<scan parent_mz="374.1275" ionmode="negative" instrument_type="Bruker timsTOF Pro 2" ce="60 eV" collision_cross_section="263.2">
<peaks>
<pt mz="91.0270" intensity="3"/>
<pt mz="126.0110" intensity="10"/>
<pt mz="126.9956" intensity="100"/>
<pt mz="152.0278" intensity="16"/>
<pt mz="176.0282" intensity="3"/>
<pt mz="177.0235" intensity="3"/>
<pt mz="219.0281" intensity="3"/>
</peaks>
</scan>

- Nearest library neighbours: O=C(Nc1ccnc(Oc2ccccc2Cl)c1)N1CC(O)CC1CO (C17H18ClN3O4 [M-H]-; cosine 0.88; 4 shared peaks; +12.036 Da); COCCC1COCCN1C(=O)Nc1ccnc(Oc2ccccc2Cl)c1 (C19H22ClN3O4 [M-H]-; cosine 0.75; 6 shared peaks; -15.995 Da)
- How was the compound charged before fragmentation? [M-H]-
- Exact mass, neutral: 375.1350
- What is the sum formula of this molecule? C19H22ClN3O3
- Annotated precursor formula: C19H21ClN3O3-
- Annotated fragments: 176.0282 C10H7ClN-; 126.9956 C6H4ClO-
- Inferred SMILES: CCC1(CO)CCCN1C(=O)Nc1ccnc(Oc2ccccc2Cl)c1
